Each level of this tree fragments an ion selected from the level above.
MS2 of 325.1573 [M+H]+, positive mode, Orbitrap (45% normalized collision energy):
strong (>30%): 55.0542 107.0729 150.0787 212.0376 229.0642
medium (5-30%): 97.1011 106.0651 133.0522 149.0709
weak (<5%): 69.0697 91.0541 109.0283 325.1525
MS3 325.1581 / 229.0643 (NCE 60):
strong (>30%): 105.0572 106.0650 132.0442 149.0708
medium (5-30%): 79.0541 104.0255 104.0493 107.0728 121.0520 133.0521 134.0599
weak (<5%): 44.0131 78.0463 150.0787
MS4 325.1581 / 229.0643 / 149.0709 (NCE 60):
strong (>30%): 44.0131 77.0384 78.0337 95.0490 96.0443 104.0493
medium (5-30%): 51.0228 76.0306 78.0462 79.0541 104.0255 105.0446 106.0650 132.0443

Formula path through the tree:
C16H25N2O3S+, minus C7H12 gives C9H13N2O3S+, minus CH4O2S gives C8H9N2O+
Anyone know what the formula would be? C16H24N2O3S
Library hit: N-cycloheptyl-4-[methyl(methylsulfonyl)amino]benzamide
SMILES: CN(c1ccc(C(=O)NC2CCCCCC2)cc1)S(C)(=O)=O
